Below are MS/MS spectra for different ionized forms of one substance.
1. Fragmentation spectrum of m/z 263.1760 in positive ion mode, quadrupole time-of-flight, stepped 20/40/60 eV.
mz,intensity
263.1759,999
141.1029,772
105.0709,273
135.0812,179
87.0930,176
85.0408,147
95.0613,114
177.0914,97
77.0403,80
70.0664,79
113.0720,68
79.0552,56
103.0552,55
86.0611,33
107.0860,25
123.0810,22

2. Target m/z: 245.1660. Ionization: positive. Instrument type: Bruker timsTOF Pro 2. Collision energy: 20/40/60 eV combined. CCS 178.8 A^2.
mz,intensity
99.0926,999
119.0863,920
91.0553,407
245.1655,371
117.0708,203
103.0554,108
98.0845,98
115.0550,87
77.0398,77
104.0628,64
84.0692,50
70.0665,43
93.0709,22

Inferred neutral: 262.1687 from 263.1760 as [M+H]+, 262.1693 from 245.1660 as [M+H-H2O]+
Q: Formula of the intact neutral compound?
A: C15H22N2O2
Q: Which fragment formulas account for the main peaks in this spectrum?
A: from the [M+H]+ precursor, 141.1029 C7H13N2O+, 135.0812 C9H11O+, 105.0709 C8H9+, 87.0930 C4H11N2+, 85.0408 C3H5N2O+
Q: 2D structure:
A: Cc1cccc(OCCC(=O)N2CCC(N)C2)c1C
